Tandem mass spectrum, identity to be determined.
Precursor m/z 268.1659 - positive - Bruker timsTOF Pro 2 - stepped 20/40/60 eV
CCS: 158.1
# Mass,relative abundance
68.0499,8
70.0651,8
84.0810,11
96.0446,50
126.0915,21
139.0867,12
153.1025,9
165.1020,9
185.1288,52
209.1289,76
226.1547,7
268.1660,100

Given [M+H]+, one obtains M = 268.1659 - 1.0073 = 267.1586 Da.
Of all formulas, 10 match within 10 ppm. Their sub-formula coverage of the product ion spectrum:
C13H21N3O3 +1.2 ppm, 97%
C8H22ClN7O +4.4 ppm, 39%
C7H22N7O2P +5.1 ppm, 53%
C11H18FN7 -8.0 ppm, 10%
Given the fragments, C13H21N3O3 is the most plausible formula (+1.2 ppm; RDBE 5).
Observed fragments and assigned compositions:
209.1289 C11H17N2O2+, loss of C2H5NO
185.1288 C9H17N2O2+, loss of C4H5NO
165.1020 C9H13N2O+, loss of C4H9NO2
153.1025 C8H13N2O+, loss of C5H9NO2
139.0867 C7H11N2O+, loss of C6H11NO2
126.0915 C7H12NO+, loss of C6H10N2O2
96.0446 C5H6NO+, loss of C8H16N2O2
84.0810 C5H10N+, loss of C8H12N2O3
68.0499 C4H6N+, loss of C9H16N2O3
In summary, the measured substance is CC(=O)NCC1CN(Cc2cc(C)no2)CCCO1, of composition C13H21N3O3.
